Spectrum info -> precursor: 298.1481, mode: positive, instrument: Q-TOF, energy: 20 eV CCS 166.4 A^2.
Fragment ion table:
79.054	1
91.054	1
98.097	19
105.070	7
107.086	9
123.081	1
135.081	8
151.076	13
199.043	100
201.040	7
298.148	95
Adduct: [M+H]+
Formula: C15H23NO3S
Smiles: COc1cc(C)c(C)cc1S(=O)(=O)N1CCC(C)CC1
